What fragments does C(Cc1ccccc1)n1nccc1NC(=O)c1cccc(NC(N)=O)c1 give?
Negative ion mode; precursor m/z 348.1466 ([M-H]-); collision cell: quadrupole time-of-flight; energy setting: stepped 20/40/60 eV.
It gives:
**strong [> 30 %]** 108.0210 [C4H2N3O-], 201.0786 [C10H9N4O-], 305.1414 [C18H17N4O-]
**medium [5–30 %]** 348.1472 [C19H18N5O2-]
**weak [≤ 5 %]** 92.0515 [C6H6N-], 227.0574 [C11H7N4O2-], 244.0842 [C11H10N5O2-]
CCS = 186.6
